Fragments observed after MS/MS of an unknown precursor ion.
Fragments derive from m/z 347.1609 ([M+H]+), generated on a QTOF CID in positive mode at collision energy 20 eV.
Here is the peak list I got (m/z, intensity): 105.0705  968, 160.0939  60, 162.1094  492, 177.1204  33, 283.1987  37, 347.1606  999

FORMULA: C16H24F2N2O2S
SMILES: Cc1cccc(CS(=O)(=O)NCC2CCN(CC(F)F)CC2)c1
